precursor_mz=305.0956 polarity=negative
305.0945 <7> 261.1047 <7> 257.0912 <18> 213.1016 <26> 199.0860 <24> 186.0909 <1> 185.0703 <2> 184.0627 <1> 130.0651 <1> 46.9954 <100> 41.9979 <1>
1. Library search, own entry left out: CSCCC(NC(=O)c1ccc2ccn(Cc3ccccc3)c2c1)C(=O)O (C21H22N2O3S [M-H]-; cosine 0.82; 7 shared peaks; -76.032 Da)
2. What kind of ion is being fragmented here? [M-H]-
3. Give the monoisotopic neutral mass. 306.1038
4. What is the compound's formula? C15H18N2O3S
5. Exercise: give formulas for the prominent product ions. 261.1047 C14H17N2OS-, 257.0912 C14H13N2O3-, 213.1016 C13H13N2O-, 199.0860 C12H11N2O-, 46.9954 CH3S-
6. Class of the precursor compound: Carboxylic acids and derivatives
7. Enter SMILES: O=C(NC(CCSC)C(=O)O)c1ccc2ccn(C)c2c1
8. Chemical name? EiM08-36790
9. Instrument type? Orbitrap ID-X
10. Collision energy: NCE 30%
